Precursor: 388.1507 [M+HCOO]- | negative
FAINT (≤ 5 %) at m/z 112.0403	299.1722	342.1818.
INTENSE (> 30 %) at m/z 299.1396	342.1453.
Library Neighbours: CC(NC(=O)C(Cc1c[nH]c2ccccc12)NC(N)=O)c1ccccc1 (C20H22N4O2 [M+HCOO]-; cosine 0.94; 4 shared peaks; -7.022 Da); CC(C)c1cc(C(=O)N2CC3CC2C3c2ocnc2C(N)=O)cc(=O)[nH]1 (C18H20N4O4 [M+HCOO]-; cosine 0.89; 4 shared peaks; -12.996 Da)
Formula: C18H21N3O4
Fragments: 342.1453 C18H20N3O4-
Smiles: c1(C(=O)NCc2cn(CCO)c(=O)[nH]c2=O)ccc2c(c1)CCCC2
Instrument: Orbitrap ID-X
Collision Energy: NCE 20%
